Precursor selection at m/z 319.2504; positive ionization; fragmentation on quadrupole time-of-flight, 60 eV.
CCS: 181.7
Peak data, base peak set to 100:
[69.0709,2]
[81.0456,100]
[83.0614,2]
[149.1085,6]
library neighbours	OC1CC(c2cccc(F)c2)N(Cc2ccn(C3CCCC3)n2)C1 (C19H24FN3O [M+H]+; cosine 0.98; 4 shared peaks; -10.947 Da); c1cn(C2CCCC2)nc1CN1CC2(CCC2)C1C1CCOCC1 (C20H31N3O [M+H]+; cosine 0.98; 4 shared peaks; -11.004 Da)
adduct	[M+H]+
formula	C18H30N4O
fragments	149.1085 C9H13N2+; 81.0456 C4H5N2+
smiles	CC(C)N(CC1CCC1)C(=O)NCc1ccn(C2CCCC2)n1
name	3-(cyclobutylmethyl)-1-[(1-cyclopentyl-1H-pyrazol-3-yl)methyl]-3-(propan-2-yl)urea
